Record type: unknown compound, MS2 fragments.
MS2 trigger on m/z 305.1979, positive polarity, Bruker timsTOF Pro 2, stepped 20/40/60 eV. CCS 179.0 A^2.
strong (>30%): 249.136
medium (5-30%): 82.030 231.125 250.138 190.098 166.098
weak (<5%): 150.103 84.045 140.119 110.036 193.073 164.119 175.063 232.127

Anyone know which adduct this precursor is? [M+H]+. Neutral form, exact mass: 304.1899. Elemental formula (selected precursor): C16H25N4O2+. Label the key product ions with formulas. 249.136 C12H17N4O2+; 231.125 C12H15N4O+; 82.030 C4H4NO+. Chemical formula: C16H24N4O2. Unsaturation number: 7. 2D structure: Cc1cc(C(=O)Nc2cc(C(C)(C)C)nn2C(C)(C)C)on1.
